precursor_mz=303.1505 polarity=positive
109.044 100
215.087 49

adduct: [M+H]+
candidate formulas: C8H21F2N6O2P (+0.2 ppm), C17H19FN2O2 (+0.6 ppm), C10H19FN8S (-1.7 ppm), C7H17F3N8O2 (+1.9 ppm), C20H18N2O (+4.3 ppm); 16 CHNOPSFCl formulas within 5 ppm
formula: C17H19FN2O2
fragments: 215.087 C14H12FO+, 109.044 C7H6F+
name: Safinamide
smiles: CC(NCc1ccc(OCc2cccc(F)c2)cc1)C(N)=O
instrument: Orbitrap ID-X
collision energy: NCE 20
